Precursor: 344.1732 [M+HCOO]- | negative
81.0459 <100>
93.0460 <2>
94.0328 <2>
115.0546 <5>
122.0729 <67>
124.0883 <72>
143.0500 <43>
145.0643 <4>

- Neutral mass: 299.1746
- Candidate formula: C16H21N5O
- Functional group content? amide; secondary amine; benzene ring; pyrrolidine
- Report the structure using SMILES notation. Cc1ccccc1CCC(=O)NC1CNCC1n1ccnn1
- MS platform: Bruker timsTOF Pro 2
- Which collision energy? 60 eV
- Collision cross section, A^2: 182.0
